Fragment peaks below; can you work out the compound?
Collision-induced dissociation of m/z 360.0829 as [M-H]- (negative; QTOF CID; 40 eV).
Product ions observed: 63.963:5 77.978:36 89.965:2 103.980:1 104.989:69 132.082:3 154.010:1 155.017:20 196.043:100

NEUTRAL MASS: 361.0896
PRECURSOR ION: C17H15FN3O3S-
FRAGMENTS: 196.043 C9H10NO2S-; 155.017 C7H7O2S-; 104.989 C2H3NO2S-; 77.978 CH2O2S-; 63.963 O2S-
FORMULA: C17H16FN3O3S
RDBE: 11
GROUPS: sulfonamide, benzene ring, aryl fluoride
SMILES: CC(NS(=O)(=O)Cc1ccccc1)c1nc(-c2ccc(F)cc2)no1
